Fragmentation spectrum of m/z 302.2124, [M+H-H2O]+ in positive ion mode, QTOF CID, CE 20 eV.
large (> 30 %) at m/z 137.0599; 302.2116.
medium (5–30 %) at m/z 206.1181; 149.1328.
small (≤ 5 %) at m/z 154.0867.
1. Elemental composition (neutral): C19H29NO3
2. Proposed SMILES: CCCc1occc1C(=O)N1CCCC1C1CCCCC1(C)O
3. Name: 1-methyl-2-[1-(2-propylfuran-3-carbonyl)pyrrolidin-2-yl]cyclohexan-1-ol
